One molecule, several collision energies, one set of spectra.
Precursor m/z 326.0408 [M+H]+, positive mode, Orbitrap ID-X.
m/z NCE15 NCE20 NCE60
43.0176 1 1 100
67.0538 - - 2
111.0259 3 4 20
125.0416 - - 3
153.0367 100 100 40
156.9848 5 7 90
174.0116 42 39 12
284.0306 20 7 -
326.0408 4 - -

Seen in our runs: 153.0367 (C8H9OS+) tops the low-energy scan, 43.0176 (C2H3O+) tops the high-energy scan.
fragments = 284.0306 C13H12ClFNOS+, 174.0116 C7H6ClFNO+, 156.9848 C7H3ClFO+, 153.0367 C8H9OS+, 111.0259 C6H7S+, 43.0176 C2H3O+
formula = C15H13ClFNO2S
smiles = CC(=O)c1ccc(CCNC(=O)c2c(F)cccc2Cl)s1
